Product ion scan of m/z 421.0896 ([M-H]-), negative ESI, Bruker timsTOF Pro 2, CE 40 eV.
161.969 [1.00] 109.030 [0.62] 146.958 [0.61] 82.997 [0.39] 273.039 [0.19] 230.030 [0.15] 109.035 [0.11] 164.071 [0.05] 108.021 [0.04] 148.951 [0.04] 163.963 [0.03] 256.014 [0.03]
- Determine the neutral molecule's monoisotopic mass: 422.0970
- Which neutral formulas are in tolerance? C19H22N2O5S2 (-0.3 ppm), C15H18N8O3S2 (+6.0 ppm), C19H14F4N4O3 (-7.9 ppm); 261 CHNOPSFCl formulas within 10 ppm
- Formula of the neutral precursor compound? C19H22N2O5S2
- Assigned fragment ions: 161.969 C4H4NO2S2-; 146.958 C4H3O2S2-; 109.030 C6H5O2-
- Which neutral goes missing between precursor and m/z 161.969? C15H17NO3
- Structural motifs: amide, sulfonamide, benzene ring, piperidine, thiophene
- SMILES: O=C(NCC1COc2ccccc2O1)C1CCN(S(=O)(=O)c2cccs2)CC1
